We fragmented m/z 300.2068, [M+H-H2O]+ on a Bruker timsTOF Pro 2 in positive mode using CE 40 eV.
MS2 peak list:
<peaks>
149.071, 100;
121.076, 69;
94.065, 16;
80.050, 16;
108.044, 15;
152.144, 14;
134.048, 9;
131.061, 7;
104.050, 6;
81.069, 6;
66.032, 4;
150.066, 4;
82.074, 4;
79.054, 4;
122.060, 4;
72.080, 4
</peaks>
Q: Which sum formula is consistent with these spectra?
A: C18H27N3O2
Q: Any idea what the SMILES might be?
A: Cn1cc(C2CC2C(=O)N2CC(C)(C)OC3(CCCC3)C2)cn1
